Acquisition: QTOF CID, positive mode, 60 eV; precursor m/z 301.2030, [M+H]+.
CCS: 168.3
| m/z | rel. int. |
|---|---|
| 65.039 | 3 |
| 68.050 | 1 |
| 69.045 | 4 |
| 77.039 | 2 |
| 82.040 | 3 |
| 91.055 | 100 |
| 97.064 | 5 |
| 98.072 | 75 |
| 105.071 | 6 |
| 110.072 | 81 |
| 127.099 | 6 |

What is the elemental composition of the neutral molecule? C17H24N4O. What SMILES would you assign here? CC(C)C(CC(=O)NCCc1nncn1C)c1ccccc1.
